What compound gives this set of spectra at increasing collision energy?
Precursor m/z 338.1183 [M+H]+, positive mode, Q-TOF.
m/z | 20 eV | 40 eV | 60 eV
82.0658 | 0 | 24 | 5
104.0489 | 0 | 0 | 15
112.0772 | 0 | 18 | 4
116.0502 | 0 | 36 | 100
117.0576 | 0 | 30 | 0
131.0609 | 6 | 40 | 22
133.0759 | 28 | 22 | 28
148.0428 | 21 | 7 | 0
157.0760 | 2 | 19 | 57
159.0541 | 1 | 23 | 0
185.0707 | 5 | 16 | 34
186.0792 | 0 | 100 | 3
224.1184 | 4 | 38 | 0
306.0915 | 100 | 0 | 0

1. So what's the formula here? C15H19N3O4S
2. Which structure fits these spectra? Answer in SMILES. COCc1ccccc1-c1noc(CC2CNCCS2(=O)=O)n1
